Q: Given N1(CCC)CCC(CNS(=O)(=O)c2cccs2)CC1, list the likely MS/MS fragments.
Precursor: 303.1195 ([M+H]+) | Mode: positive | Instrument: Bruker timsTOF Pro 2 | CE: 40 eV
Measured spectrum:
**+++ over 30%** 98.0972 [C6H12N+] 110.0973 [C7H12N+] 140.1444 [C9H18N+]
**++ 5 to 30%** 86.0969 [C5H12N+] 96.0816 [C6H10N+] 127.1238 [C7H15N2+] 146.9579 [C4H3O2S2+] 303.1199 [C13H23N2O2S2+]
Ion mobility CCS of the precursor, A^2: 164.6
